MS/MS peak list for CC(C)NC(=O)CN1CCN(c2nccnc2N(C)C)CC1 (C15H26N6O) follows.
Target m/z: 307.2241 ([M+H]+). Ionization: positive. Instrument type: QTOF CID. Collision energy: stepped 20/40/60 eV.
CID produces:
mass/charge | int
122.072 | 0.19
134.072 | 0.37
135.070 | 0.09
150.091 | 0.10
165.114 | 1.00
179.130 | 0.07
220.157 | 0.18
307.225 | 0.71
CCS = 180.3
